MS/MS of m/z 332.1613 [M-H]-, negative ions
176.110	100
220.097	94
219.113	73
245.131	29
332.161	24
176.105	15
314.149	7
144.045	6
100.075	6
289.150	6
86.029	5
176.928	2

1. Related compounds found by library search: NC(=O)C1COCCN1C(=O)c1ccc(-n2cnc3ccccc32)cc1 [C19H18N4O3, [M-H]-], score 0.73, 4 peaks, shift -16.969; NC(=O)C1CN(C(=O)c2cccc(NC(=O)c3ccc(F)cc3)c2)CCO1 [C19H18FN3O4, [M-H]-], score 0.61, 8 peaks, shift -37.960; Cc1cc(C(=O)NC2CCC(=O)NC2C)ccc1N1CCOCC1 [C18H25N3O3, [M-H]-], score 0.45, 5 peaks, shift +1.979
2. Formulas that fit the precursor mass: C17H23N3O4 (-0.8 ppm), C13H27F3NO3P (+1.5 ppm), C18H19N7 (-4.9 ppm), C16H26F2NO2P (+5.0 ppm), C15H28NO5P (-5.8 ppm); 33 CHNOPSFCl formulas within 10 ppm
3. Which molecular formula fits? C17H23N3O4
4. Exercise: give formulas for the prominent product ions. 314.149 C17H20N3O3-, 245.131 C14H17N2O2-, 220.097 C12H14NO3-, 219.113 C12H15N2O2-, 144.045 C9H6NO-
5. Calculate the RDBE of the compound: 8
6. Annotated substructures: amide; benzene ring; morpholine
7. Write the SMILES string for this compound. CC(C)(C)C(=O)Nc1cccc(C(=O)N2CCOC(C(N)=O)C2)c1
8. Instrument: Bruker timsTOF Pro 2
9. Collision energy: 40 eV
10. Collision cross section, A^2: 190.3
